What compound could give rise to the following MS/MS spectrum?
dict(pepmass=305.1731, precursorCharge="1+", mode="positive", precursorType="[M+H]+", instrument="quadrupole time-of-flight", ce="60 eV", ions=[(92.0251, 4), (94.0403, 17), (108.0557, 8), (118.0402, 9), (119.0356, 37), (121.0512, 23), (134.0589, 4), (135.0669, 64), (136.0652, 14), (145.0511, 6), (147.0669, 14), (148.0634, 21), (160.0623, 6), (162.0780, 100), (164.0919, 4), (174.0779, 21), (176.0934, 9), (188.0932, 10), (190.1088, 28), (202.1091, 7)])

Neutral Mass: 304.1648
Formula: C14H20N6O2
Smiles: CCn1cnc2c(N3CCOC(CNC(C)=O)C3)ncnc21
Name: N-{[4-(9-ethyl-9H-purin-6-yl)morpholin-2-yl]methyl}acetamide
